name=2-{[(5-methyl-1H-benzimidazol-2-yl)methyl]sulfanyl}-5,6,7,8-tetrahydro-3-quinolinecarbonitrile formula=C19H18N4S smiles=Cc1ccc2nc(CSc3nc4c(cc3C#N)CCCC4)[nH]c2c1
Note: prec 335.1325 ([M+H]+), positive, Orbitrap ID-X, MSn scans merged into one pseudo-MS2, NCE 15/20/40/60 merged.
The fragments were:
65.0385 | 3% / 91.0541 | 5% / 118.0650 | 5% / 145.0759 | 49% <C9H9N2+> / 203.0637 | 5% <C11H11N2S+> / 273.1135 | 3% / 274.1215 | 2% / 275.1418 | 3% / 301.1448 | 7% / 302.1526 | 15% / 318.1057 | 7% <C19H16N3S+> / 320.1090 | 4% <C18H16N4S+> / 335.1323 | 100% <C19H19N4S+>
